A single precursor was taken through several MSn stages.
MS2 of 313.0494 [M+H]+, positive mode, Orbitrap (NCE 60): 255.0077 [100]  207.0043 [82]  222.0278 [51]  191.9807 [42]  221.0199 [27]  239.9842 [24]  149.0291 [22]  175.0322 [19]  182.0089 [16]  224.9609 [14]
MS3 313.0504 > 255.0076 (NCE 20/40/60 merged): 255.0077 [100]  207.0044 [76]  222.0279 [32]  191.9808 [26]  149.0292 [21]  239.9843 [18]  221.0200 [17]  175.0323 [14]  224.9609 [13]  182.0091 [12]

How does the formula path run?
C13H17N2OS3+ -(C3H6O)-> C10H11N2S3+
Elemental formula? C13H16N2OS3
Elucidated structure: CSc1nc(SC)c2c3c(sc2n1)COC(C)(C)C3
What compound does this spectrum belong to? 6,6-dimethyl-2,4-bis(methylsulfanyl)-5,8-dihydro-6H-pyrano[4',3':4,5]thieno[2,3-d]pyrimidine
